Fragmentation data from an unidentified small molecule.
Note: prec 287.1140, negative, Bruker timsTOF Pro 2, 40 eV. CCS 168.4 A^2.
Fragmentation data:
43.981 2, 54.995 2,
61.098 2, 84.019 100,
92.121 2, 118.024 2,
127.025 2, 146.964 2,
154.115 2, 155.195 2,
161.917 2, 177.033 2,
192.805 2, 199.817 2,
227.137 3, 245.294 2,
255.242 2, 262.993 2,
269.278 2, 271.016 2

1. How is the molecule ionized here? [M-H]-
2. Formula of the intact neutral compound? C14H16N4O3
3. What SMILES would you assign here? O=C(NCc1ccccc1OC1CCC1)c1nc(=O)[nH][nH]1
